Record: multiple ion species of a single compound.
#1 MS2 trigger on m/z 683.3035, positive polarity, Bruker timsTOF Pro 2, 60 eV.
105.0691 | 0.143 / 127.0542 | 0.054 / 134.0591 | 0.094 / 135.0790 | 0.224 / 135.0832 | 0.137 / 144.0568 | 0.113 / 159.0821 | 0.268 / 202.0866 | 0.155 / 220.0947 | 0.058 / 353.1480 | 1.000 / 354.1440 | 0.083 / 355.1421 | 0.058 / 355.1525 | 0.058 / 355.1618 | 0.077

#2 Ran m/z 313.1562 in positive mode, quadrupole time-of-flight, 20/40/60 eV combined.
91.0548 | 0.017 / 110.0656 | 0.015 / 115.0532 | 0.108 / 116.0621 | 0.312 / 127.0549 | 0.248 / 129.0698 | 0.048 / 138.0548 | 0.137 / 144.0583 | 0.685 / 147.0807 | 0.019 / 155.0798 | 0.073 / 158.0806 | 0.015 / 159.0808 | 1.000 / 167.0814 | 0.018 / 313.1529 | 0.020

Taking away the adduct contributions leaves 330.1571 from 683.3035 as [2M+Na]+; 330.1595 from 313.1562 as [M+H-H2O]+.
1. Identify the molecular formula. C18H22N2O4
2. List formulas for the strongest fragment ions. from the [M+H-H2O]+ precursor, 159.0808 C11H11O+; 144.0583 C10H8O+; 138.0548 C7H8NO2+; 127.0549 C10H7+; 116.0621 C9H8+
3. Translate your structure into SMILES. COc1cccc(C2CC(O)CN2C(=O)c2cc(C(C)C)on2)c1
